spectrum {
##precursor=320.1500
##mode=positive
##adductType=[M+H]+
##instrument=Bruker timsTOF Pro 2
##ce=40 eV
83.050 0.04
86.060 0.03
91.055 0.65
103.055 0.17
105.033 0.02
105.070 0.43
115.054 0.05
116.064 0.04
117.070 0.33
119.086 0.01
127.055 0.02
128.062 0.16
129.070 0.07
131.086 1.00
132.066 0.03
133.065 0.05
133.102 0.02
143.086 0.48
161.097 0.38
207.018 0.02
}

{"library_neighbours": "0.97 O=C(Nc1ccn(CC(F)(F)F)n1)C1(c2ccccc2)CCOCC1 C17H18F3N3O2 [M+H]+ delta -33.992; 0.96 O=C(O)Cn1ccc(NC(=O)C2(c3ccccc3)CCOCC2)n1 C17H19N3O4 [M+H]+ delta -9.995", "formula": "C17H21NO5", "fragments": "161.097 C11H13O+; 143.086 C11H11+; 131.086 C10H11+; 105.070 C8H9+; 91.055 C7H7+", "smiles": "O1CCC(C(=O)N2CCOC(C(=O)O)C2)(c2ccccc2)CC1"}
